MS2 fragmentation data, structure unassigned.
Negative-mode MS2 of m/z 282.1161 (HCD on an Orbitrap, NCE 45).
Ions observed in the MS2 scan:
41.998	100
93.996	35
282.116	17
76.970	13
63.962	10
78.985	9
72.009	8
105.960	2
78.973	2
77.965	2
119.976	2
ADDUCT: [M-H]-
NEUTRAL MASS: 283.1242
PRECURSOR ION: C14H20NO3S-
FRAGMENTS: 93.996 CH4NO2S-; 76.970 CHO2S-; 41.998 CNO-
FORMULA: C14H21NO3S
RDBE: 5
CLASS: Lipids and lipid-like molecules > Prenol lipids > Monoterpenoids
GROUPS: amide; sulfonamide; benzene ring
SMILES: CC(C)Cc1ccc(C(C)C(=O)NS(C)(=O)=O)cc1
NAME: reparixin
